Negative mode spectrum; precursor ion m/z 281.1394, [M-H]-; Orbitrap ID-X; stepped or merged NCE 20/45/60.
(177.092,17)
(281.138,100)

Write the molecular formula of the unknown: C15H22O5
Formula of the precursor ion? C15H21O5-
Major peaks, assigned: 177.092 C11H13O2-
Top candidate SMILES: CC(C)(O)C1=CCC23COC(C2)C(O)(C(=O)O)CCC13
